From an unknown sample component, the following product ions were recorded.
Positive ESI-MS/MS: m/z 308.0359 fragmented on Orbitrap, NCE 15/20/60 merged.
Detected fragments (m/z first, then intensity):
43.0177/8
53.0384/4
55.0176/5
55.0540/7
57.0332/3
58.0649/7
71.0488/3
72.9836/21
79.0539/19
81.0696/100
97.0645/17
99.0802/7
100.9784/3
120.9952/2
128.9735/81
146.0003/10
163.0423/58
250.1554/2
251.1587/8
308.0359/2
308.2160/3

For [M+H]+ the neutral molecule weighs 308.0359 - 1.0073 = 307.0286.
Mass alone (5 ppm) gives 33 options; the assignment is C11H14ClNO5S, error +1.6 ppm, RDBE 5.
With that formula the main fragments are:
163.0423 C6H11O3S+, loss of C5H4ClNO2
128.9735 C5H2ClO2+, loss of C6H13NO3S
81.0696 C6H9+, loss of C5H6ClNO5S
79.0539 C6H7+, loss of C5H8ClNO5S
72.9836 C3H2Cl+, loss of C8H13NO5S
Observed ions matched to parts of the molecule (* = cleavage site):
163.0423 *S(=O)(=O)CC1CCCCO1
128.9735 *C(=O)c1ccc(Cl)o1
Candidate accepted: O=C(NS(=O)(=O)CC1CCCCO1)c1ccc(Cl)o1, C11H14ClNO5S.
